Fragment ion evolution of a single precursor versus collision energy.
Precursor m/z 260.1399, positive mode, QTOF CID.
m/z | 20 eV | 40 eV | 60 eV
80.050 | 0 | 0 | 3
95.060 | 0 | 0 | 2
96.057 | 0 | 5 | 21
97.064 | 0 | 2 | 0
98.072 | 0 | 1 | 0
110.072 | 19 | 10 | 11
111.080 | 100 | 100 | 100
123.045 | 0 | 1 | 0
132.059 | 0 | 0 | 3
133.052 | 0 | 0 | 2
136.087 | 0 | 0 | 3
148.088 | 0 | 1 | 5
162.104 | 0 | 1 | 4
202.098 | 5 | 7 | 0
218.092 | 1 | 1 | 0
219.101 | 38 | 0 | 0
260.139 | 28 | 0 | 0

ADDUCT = [M+H]+
FORMULA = C14H17N3O2
NAME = 3,4-dimethyl-5-{[4-(prop-2-en-1-yloxy)phenoxy]methyl}-4H-1,2,4-triazole
SMILES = C=CCOc1ccc(OCc2nnc(C)n2C)cc1
